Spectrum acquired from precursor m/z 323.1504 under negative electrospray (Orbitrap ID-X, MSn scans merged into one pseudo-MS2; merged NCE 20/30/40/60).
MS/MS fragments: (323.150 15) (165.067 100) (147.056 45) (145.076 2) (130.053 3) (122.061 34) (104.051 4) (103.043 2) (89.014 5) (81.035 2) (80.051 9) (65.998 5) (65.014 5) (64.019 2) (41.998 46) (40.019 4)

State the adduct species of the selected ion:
[M-H]-
Enter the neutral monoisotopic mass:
324.1586
State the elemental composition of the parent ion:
C18H19N4O2-
Fragment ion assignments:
165.067 C8H9N2O2-; 147.056 C8H7N2O-; 122.061 C7H8NO-; 104.051 C7H6N-; 80.051 C5H6N-; 41.998 CNO-; 40.019 C2H2N-
Assignment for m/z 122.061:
C7H8NO-
Product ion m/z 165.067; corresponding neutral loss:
C10H10N2
Do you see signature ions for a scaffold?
41.998 = cyanate
Formula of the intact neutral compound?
C18H20N4O2
Unsaturation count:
11
Groups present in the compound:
amide, benzene ring, pyridine, imidazole
Which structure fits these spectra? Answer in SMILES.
Cc1cc(C)c(C(=O)NCCc2nc3ccccc3n2C)c(=O)[nH]1
